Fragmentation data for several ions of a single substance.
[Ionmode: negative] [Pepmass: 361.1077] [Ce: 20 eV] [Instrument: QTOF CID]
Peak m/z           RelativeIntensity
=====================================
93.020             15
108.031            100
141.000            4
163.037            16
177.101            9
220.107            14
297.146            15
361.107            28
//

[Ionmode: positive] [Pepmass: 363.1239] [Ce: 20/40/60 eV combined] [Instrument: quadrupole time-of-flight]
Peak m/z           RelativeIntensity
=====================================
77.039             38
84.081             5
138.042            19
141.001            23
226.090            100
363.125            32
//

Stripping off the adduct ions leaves 362.1150 from 361.1077 as [M-H]-, 362.1166 from 363.1239 as [M+H]+.
FORMULA	C15H18N6O3S
FRAGMENTS	from the [M+H]+ precursor, 226.090 C11H16NO2S+, 141.001 C6H5O2S+, 138.042 C4H4N5O+, 84.081 C5H10N+, 77.039 C6H5+
SMILES	CC(C)(C)C(NS(=O)(=O)c1ccccc1)c1nc(-c2nnc[nH]2)no1
